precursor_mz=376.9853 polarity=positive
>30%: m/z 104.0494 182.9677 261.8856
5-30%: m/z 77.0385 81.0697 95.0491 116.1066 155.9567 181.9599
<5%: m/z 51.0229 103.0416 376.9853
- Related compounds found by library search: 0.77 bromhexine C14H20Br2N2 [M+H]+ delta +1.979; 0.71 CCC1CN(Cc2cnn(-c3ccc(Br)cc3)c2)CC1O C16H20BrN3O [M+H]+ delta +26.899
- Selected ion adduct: [M+H]+
- Provide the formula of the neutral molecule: C13H18Br2N2O
- Major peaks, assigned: 261.8856 C7H6Br2N+, 182.9677 C7H6BrN+, 181.9599 C7H5BrN+, 116.1066 C6H14NO+, 81.0697 C6H9+
- Does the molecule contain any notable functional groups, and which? alcohol; secondary amine; aniline nitrogen; benzene ring; aryl bromide
- Canonical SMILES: Nc1c(Br)cc(Br)cc1CNC1CCC(O)CC1
- Instrument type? Orbitrap ID-X, MSn scans merged into one pseudo-MS2
- Which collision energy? NCE 20/30/40/60 merged
